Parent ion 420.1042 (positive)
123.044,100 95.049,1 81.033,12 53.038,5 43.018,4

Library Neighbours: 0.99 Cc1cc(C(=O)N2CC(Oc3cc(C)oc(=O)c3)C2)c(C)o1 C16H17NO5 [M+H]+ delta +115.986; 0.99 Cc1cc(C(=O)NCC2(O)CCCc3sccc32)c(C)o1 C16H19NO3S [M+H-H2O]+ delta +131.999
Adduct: [M+H]+
Candidate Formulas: C15H25F3NO3PS2 (+0.9 ppm), C19H21N3O4S2 (-1.0 ppm), C13H18ClF4N5O4 (-3.4 ppm); 112 CHNOPSFCl formulas within 5 ppm
Formula: C19H21N3O4S2
Fragments: 123.044 C7H7O2+, 81.033 C5H5O+, 53.038 C4H5+
Smiles: Cc1cc(C(=O)N2CCN(c3nc4c(S(C)(=O)=O)cccc4s3)CC2)c(C)o1
Instrument: Orbitrap ID-X
Collision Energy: NCE 60%
